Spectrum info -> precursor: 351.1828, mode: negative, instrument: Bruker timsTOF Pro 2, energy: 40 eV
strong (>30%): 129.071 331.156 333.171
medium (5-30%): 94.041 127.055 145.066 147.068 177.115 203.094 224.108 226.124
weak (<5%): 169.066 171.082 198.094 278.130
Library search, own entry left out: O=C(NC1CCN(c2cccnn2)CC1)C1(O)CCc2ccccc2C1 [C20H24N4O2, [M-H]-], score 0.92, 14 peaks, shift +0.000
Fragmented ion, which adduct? [M-H]-
Give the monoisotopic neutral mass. 352.1899
What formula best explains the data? C20H24N4O2
Fragment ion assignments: 333.171 C20H21N4O-; 129.071 C10H9-; 127.055 C10H7-
Count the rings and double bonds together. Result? 11
Substructure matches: amide; alcohol; benzene ring; piperidine; pyrimidine
Write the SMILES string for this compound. O=C(NC1CCN(c2ncccn2)CC1)C1(O)CCc2ccccc2C1
What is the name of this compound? 2-hydroxy-N-[1-(pyrimidin-2-yl)piperidin-4-yl]-1,2,3,4-tetrahydronaphthalene-2-carboxamide
